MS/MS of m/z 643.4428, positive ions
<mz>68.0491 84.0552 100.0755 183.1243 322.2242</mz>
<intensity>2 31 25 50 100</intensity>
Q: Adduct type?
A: [2M+H]+
Q: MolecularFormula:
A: C16H27N5O2
Q: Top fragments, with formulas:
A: 322.2242 C16H28N5O2+; 183.1243 C8H15N4O+; 100.0755 C5H10NO+; 84.0552 C3H6N3+
Q: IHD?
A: 6
Q: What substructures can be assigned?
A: methoxy; urea; pyrrolidine
Q: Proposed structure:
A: COC1CC(c2nncn2C)N(C(=O)NC(C)C2CCCC2)C1
Q: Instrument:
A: Bruker timsTOF Pro 2
Q: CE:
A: stepped 20/40/60 eV
Q: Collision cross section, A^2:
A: 252.2
